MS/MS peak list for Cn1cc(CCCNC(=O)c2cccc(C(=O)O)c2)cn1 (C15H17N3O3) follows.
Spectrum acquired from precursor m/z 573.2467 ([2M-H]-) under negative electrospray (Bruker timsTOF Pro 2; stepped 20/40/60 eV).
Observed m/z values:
- tall: 286.1207
- medium: 242.1294
- short: 134.0717; 164.0826
